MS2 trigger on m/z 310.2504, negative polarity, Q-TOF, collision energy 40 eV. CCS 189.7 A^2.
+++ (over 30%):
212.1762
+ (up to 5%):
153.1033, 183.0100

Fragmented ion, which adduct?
[M-H]-
What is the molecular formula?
C17H33N3O2
PRECURSOR_FORMULA:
C17H32N3O2-
Anyone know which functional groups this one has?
amide, tertiary amine, piperidine
SMILES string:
CCCN1CCC(CNC(=O)CNC(=O)CC(C)(C)C)CC1
